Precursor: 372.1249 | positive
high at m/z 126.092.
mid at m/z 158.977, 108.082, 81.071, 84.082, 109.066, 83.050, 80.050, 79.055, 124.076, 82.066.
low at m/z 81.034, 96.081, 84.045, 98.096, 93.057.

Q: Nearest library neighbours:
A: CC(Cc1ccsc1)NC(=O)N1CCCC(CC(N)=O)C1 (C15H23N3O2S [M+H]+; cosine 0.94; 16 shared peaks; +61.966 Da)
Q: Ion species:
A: [M+H]+
Q: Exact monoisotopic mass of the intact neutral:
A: 371.1167
Q: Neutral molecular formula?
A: C17H23Cl2N3O2
Q: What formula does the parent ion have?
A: C17H24Cl2N3O2+
Q: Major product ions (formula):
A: 158.977 C7H5Cl2+, 126.092 C7H12NO+, 109.066 C7H9O+, 108.082 C7H10N+, 84.082 C5H10N+, 83.050 C5H7O+, 81.071 C6H9+, 80.050 C5H6N+
Q: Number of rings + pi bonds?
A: 7
Q: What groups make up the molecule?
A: amide; urea; benzene ring; piperidine; aryl chloride
Q: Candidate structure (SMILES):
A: CC(CNC(=O)N1CCCC(CC(N)=O)C1)c1c(Cl)cccc1Cl
Q: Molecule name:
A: 3-(carbamoylmethyl)-N-[2-(2,6-dichlorophenyl)propyl]piperidine-1-carboxamide
Q: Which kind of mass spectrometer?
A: Bruker timsTOF Pro 2
Q: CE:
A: 60 eV
Q: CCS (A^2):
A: 175.8
